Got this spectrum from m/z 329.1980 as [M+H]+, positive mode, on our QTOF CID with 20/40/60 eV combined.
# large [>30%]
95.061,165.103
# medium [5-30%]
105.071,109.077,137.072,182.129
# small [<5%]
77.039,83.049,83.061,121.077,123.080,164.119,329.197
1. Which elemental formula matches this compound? C18H24N4O2
2. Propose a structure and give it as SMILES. Cc1cccc(CNC(=O)NC2CCCOC2c2cnn(C)c2)c1
